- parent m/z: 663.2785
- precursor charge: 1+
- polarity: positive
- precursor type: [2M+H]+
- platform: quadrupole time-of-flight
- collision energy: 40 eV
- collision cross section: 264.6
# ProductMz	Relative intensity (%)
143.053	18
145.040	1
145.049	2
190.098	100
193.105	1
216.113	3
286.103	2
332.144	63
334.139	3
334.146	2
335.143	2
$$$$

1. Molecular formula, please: C17H21N3O2S
2. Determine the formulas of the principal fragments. 190.098 C10H12N3O+; 143.053 C7H11OS+
3. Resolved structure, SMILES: Cc1c[nH]c(=O)n1-c1cccc(NC(=O)CC2CCSCC2)c1
